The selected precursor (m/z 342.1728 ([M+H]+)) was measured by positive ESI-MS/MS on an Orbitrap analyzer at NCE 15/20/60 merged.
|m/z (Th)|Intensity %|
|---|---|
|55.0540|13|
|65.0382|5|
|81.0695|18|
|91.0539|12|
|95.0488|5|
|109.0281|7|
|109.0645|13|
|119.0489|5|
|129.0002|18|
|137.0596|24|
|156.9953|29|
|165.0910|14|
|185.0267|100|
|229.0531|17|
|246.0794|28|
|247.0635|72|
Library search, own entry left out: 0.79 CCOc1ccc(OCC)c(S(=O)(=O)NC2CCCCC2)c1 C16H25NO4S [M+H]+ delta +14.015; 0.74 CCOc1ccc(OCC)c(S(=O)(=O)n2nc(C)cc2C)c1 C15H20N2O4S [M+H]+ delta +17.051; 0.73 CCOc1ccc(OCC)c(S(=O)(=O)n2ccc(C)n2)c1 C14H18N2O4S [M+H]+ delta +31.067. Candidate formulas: C10H21F6N5O (+1.4 ppm), C17H27NO4S (-1.6 ppm), C18H28FNS2 (+2.4 ppm); 19 CHNOPSFCl formulas within 5 ppm. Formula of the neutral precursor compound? C17H27NO4S. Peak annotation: 246.0794 C10H16NO4S+; 185.0267 C8H9O3S+; 137.0596 C8H9O2+; 129.0002 C5H5O2S+; 81.0695 C6H9+. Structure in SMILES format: CCOc1ccc(OCC)c(S(=O)(=O)NC2CCCCCC2)c1.
